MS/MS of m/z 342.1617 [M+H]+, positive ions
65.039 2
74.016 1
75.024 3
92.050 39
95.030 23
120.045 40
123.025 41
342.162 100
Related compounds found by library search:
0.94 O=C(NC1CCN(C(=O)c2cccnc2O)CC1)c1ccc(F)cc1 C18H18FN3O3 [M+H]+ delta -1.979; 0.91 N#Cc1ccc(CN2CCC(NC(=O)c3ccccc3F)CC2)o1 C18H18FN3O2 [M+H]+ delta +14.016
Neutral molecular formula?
C19H20FN3O2
Note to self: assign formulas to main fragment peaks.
123.025 C7H4FO+, 120.045 C7H6NO+, 95.030 C6H4F+, 92.050 C6H6N+
Elucidated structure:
Cc1cncc(C(=O)N2CCCN(C(=O)c3cccc(F)c3)CC2)c1
Instrument:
Bruker timsTOF Pro 2
Collision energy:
stepped 20/40/60 eV
Collision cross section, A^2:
183.5
